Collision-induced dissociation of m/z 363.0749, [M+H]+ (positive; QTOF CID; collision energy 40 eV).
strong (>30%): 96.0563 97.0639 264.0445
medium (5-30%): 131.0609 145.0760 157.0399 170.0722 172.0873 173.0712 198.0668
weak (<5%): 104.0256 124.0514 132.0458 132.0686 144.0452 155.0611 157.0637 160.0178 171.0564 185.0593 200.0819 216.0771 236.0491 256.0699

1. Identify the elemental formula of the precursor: C13H14F3N4O3S+
2. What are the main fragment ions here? 264.0445 C11H10N3O3S+, 236.0491 C10H10N3O2S+, 160.0178 C4H6N3O2S+
3. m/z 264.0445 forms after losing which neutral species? C2H4F3N
4. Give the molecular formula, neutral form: C13H13F3N4O3S
5. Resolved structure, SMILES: C(=O)(NCC(F)(F)F)c1cccc(S(=O)(=O)Nc2ccn(C)n2)c1
